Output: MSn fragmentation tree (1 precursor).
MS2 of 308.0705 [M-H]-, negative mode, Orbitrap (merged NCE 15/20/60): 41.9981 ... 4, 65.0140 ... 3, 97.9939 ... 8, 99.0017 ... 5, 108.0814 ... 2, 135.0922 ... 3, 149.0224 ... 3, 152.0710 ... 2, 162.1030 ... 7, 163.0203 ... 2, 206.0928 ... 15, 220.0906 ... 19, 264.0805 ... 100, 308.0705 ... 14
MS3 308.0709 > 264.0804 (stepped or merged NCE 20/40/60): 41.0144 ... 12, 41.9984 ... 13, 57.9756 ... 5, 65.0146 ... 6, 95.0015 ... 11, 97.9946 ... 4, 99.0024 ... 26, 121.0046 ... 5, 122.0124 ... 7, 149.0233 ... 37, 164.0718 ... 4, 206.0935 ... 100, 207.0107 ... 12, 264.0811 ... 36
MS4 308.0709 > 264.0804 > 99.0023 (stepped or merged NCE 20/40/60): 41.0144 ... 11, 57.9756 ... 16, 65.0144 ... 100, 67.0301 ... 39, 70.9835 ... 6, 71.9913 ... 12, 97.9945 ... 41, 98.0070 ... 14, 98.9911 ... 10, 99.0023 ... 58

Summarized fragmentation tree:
C13H14N3O4S- -(CO2)-> C12H14N3O2S-
formula: C13H15N3O4S
smiles: CC(C)CC(NC(=O)c1cnc2sccn2c1=O)C(=O)O
